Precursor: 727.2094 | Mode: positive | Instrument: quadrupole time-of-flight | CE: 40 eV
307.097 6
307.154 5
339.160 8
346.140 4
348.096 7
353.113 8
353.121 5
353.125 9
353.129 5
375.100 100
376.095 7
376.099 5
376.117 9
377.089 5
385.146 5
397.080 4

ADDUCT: [2M+Na]+
FORMULA: C16H20N2O5S
NAME: rac-(2R,5R)-5-methyl-1-[4-(2-oxopyrrolidin-1-yl)benzenesulfonyl]pyrrolidine-2-carboxylic acid
SMILES: CC1CCC(C(=O)O)N1S(=O)(=O)c1ccc(N2CCCC2=O)cc1
